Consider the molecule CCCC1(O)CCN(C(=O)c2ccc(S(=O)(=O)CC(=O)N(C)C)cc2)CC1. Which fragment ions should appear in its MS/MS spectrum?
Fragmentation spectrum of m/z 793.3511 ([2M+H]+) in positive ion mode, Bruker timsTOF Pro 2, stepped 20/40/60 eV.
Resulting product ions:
- (109.102, 5)
- (254.049, 26)
- (271.075, 6)
- (379.169, 100)
CCS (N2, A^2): 278.2
